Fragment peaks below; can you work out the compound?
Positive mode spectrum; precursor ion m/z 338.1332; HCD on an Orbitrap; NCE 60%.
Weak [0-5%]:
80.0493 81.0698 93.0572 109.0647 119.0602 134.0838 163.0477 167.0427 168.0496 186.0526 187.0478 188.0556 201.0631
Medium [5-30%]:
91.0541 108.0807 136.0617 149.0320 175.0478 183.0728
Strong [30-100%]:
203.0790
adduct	[M+H]+
neutral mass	337.1263
precursor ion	C14H15F3N7+
fragments	203.0790 C9H10F3N2+; 183.0728 C9H9F2N2+; 175.0478 C7H6F3N2+; 149.0320 C5H4F3N2+; 136.0617 C5H6N5+
diagnostic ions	136.0617 = protonated adenine
formula	C14H14F3N7
rdbe	10
groups	aniline nitrogen; imidazole; pyrimidine; trifluoromethyl
smiles	FC(F)(F)c1nc(CNc2ncnc3nc[nH]c23)c2n1CCCC2
